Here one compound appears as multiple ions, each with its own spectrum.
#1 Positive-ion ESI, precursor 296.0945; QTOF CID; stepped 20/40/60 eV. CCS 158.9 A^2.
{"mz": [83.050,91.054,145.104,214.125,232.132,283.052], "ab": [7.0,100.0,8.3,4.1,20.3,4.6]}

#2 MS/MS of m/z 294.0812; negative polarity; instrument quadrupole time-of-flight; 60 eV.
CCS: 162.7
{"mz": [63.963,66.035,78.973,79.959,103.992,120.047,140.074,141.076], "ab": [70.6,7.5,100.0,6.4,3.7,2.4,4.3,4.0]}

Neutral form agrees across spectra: 295.0872 from 296.0945 as [M+H]+; 295.0885 from 294.0812 as [M-H]-.
MolecularFormula: C14H17NO4S
Identify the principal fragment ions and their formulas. from the [M-H]- precursor, 103.992 C3H4O2S-, 79.959 O3S-, 78.973 HNO2S-, 66.035 C4H4N-, 63.963 O2S-
2D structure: O=C(O)C1CC1C1CC1NS(=O)(=O)Cc1ccccc1
